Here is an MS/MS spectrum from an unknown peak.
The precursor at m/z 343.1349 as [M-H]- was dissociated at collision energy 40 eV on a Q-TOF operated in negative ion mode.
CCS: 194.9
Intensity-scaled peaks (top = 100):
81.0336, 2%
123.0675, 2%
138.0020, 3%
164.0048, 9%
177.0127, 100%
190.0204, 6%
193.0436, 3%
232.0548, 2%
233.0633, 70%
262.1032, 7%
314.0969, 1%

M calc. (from [M-H]-): 343.1349 + 1.0073 = 344.1422 Da
Formula: C16H20N6OS, +0.7 ppm, RDBE 10 (one of 70 candidates at 10 ppm).
Interpretation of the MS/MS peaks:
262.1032 C13H16N3OS-, loss of C3H3N3
177.0127 C8H5N2OS-, loss of C8H14N4
Cleaved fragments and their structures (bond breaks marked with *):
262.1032 *N1CCN(c2nc3ccc(OCC)cc3s2)CC1
The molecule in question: 6-ethoxy-2-{4-[(1H-1,2,4-triazol-3-yl)methyl]piperazin-1-yl}-1,3-benzothiazole (C16H20N6OS), SMILES CCOc1ccc2nc(N3CCN(Cc4nc[nH]n4)CC3)sc2c1.
